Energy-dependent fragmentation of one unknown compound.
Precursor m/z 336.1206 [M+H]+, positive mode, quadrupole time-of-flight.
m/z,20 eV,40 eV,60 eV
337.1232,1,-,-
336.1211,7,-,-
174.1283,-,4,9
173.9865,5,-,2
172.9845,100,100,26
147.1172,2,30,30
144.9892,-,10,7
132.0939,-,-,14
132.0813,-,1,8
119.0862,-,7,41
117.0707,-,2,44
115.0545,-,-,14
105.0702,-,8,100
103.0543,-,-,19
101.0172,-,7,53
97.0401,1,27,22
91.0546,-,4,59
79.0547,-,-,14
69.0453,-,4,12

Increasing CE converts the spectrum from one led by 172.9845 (C5H5N2OS2+) to one led by 105.0702 (C8H9+).
Note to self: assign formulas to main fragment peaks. 172.9845 C5H5N2OS2+, 147.1172 C11H15+, 144.9892 C4H5N2S2+, 132.0939 C10H12+, 119.0862 C9H11+, 117.0707 C9H9+, 115.0545 C9H7+, 105.0702 C8H9+. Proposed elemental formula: C16H21N3OS2. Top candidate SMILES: Cc1nnc(SCC(=O)NCCc2ccc(C(C)C)cc2)s1.
